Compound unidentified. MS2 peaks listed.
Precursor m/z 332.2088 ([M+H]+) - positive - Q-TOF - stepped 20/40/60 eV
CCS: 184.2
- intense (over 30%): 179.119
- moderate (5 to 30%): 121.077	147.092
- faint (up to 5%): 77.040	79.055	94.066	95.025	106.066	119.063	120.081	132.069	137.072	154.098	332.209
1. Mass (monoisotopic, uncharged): 331.2008
2. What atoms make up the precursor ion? C17H26N5O2+
3. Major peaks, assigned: 179.119 C10H15N2O+; 154.098 C7H12N3O+; 147.092 C9H11N2+; 137.072 C7H9N2O+; 121.077 C7H9N2+
4. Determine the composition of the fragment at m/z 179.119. C10H15N2O+
5. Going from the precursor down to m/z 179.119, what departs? C7H11N3O
6. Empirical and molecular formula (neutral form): C17H25N5O2
7. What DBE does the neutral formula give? 8
8. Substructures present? amide, methoxy, imidazole, pyrazole
9. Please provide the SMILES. COCCn1cc2c(n1)C(NC(=O)c1cn(C(C)C)cn1)CCC2
